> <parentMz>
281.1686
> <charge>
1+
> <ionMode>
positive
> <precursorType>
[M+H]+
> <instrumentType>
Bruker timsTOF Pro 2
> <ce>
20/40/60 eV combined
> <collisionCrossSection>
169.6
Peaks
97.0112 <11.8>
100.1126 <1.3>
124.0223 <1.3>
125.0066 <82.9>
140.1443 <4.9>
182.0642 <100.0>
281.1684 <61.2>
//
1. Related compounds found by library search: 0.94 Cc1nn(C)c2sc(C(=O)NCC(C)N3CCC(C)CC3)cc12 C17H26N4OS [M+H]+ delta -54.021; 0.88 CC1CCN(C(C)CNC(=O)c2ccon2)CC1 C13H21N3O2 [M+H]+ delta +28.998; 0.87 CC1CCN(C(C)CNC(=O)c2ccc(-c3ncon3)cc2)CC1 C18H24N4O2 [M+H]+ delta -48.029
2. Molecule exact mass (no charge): 280.1609
3. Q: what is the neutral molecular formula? C15H24N2OS
4. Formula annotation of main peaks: 182.0642 C9H12NOS+, 125.0066 C6H5OS+, 97.0112 C5H5S+
5. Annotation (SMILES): Cc1cc(C(=O)NC(C)CN2CCC(C)CC2)cs1
